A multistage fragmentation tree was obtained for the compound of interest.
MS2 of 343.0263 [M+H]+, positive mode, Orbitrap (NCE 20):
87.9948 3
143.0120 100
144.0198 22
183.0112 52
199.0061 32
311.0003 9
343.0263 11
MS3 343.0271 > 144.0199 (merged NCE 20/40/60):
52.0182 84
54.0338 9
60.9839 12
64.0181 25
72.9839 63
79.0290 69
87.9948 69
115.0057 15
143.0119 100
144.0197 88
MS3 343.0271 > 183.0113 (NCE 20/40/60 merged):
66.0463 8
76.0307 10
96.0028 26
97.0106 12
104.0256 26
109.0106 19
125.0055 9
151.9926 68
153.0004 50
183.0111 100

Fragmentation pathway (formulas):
C12H12ClN4O4S+ -(C4H5ClN4O)-> C8H7O3S+
Molecular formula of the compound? C12H11ClN4O4S
SMILES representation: c1(NNS(=O)(=O)c2ccccc2C(=O)OC)ccc(Cl)nn1
